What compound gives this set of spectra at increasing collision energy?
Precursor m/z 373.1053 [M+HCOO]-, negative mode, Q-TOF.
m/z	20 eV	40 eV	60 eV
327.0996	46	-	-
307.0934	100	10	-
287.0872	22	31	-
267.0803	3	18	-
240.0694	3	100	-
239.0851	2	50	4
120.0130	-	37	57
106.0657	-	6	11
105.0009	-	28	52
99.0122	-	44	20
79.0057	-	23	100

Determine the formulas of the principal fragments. 327.0996 C12H18F3N2O3S-, 307.0934 C12H17F2N2O3S-, 287.0872 C12H16FN2O3S-, 120.0130 C3H6NO2S-, 106.0657 C7H8N-, 105.0009 C3H5O2S-. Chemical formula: C12H19F3N2O3S. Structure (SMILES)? O=C(CCC(F)(F)F)NC1CCN(S(=O)(=O)C2CC2)CC1.
